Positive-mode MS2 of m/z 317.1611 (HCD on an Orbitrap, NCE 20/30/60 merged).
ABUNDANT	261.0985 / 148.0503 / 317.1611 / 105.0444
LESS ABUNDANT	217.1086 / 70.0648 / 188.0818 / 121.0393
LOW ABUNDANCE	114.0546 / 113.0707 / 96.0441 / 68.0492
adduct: [M+H]+
neutral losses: C4H8 (butene) to 261.0985
formula: C16H20N4O3
smiles: CC(C)(C)OC(=O)N1CCCC1c1nc(-c2ccncc2)no1
